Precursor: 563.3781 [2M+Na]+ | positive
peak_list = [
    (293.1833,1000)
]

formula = C14H26N2O3
fragments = 293.1833 C14H26N2NaO3+
instrument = Bruker timsTOF Pro 2
collision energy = 40 eV
ccs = 236.1
